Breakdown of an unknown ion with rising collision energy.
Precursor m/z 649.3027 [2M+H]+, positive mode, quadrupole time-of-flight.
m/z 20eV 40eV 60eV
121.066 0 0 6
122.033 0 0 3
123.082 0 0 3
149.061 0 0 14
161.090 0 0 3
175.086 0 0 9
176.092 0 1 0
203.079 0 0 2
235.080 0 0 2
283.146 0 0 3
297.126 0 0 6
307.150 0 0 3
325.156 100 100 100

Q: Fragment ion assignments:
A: 325.156 C19H21N2O3+; 149.061 C9H9O2+
Q: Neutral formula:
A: C19H20N2O3
Q: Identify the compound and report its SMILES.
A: CCOc1cccc(C(=O)Nc2ccc3c(c2)CCC(=O)N3C)c1
Q: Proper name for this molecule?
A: 3-ethoxy-N-(1-methyl-2-oxo-1,2,3,4-tetrahydroquinolin-6-yl)benzamide
